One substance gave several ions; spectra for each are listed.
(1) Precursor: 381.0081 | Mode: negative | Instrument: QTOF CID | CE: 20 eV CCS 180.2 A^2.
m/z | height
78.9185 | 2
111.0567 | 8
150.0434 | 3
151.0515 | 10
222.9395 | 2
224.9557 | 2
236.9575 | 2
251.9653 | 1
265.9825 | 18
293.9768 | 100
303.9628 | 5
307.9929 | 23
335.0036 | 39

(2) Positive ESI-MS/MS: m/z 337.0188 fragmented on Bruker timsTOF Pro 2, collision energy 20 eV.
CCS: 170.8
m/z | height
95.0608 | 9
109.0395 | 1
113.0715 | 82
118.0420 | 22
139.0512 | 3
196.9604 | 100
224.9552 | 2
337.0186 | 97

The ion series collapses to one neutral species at 336.0099 from 381.0081 as [M+HCOO]-, 336.0115 from 337.0188 as [M+H]+.
Provide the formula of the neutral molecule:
C14H13BrN2O3
Q: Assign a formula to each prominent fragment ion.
from the [M+HCOO]- precursor, 335.0036 C14H12BrN2O3-; 307.9929 C13H11BrNO3-; 293.9768 C12H9BrNO3-; 265.9825 C11H9BrNO2-; 151.0515 C7H7N2O2-
Inferred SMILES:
N#CCC1(O)CN(C(=O)C2Cc3cc(Br)ccc3O2)C1
Name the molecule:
2-[1-(5-bromo-2,3-dihydro-1-benzofuran-2-carbonyl)-3-hydroxyazetidin-3-yl]acetonitrile
